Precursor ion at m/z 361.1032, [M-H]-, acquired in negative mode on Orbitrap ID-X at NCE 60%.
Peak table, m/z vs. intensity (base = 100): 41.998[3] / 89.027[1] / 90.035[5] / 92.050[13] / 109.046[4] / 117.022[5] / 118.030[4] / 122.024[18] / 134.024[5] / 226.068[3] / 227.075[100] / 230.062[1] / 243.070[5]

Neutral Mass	362.1100
Fragments	117.022 C7H3NO-; 92.050 C6H6N-; 90.035 C6H4N-
Diagnostic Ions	41.998 = cyanate
Formula	C18H19FN2O3S
Rdbe	10
Smiles	Cc1cc(C(=O)Nc2ccc(S(=O)(=O)N3CCCC3)cc2)ccc1F
Name	4-fluoro-3-methyl-N-[4-(pyrrolidine-1-sulfonyl)phenyl]benzamide
